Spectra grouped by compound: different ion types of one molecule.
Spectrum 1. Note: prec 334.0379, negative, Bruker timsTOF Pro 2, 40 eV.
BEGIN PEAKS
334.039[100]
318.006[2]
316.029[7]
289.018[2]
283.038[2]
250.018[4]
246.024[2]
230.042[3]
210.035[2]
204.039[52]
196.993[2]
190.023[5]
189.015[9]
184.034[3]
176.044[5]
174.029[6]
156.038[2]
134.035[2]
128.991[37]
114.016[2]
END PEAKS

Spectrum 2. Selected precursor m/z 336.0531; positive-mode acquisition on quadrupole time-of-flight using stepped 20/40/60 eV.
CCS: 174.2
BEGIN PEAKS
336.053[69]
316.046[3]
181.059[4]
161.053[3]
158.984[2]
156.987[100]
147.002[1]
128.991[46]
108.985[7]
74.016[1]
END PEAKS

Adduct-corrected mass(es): 335.0452 from 334.0379 as [M-H]-, 335.0458 from 336.0531 as [M+H]+.
FORMULA: C13H10ClF4N3O
FRAGMENTS: from the [M-H]- precursor, 316.029 C13H7ClF4N3-, 204.039 C7H5F3N3O-, 190.023 C6H3F3N3O-, 174.029 C6H3F3N3-, 128.991 C6H3ClF-
SMILES: Cc1c(C(F)(F)F)nn(C)c1NC(=O)c1ccc(F)c(Cl)c1
